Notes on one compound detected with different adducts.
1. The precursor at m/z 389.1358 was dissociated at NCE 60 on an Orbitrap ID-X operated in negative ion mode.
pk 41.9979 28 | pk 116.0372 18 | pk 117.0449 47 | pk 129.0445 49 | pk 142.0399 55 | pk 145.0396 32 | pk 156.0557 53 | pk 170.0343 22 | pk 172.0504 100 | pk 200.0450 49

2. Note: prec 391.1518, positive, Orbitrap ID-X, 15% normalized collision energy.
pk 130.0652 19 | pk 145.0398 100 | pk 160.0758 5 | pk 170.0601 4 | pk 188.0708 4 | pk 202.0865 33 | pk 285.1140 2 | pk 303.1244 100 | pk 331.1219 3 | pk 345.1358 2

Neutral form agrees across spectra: 390.1431 from 389.1358 as [M-H]-, 390.1445 from 391.1518 as [M+H]+.
formula	C20H18N6O3
fragments	from the [M+H]+ precursor, 202.0865 C12H12NO2+, 188.0708 C11H10NO2+, 170.0601 C11H8NO+, 160.0758 C10H10NO+, 130.0652 C9H8N+
class	Benzenoids > Benzene and substituted derivatives > Benzoic acids and derivatives
smiles	COC(=O)C(Cc1c[nH]c2ccccc12)NC(=O)c1cccc(-n2cnnn2)c1
